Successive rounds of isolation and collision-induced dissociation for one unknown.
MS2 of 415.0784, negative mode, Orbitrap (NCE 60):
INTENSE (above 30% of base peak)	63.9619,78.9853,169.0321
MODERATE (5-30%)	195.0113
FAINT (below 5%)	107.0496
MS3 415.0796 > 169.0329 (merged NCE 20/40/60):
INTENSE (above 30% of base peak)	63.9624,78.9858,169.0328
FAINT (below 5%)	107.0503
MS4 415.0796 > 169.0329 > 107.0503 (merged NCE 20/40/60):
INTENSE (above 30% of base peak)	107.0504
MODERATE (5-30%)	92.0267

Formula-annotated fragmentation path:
C20H19N2O4S2- -(C12H10N2O2S)-> C8H9O2S- -(CH2OS)-> C7H7O-
Adduct:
[M-H]-
Provide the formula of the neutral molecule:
C20H20N2O4S2
Predicted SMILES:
c1(S(=O)(=O)CC(=O)Nc2nc(-c3ccc(OC)cc3)c(C)s2)ccc(C)cc1
